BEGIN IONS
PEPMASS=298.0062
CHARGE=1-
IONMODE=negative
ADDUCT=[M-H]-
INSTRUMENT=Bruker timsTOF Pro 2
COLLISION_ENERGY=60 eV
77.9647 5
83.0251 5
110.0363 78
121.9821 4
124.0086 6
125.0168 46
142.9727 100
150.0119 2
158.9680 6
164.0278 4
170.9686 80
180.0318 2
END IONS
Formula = C11H10ClN3O3S
Smiles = Cc1cc(Cl)ccc1S(=O)(=O)Nc1ccc(O)nn1
Name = 4-chloro-N-(6-hydroxypyridazin-3-yl)-2-methylbenzene-1-sulfonamide
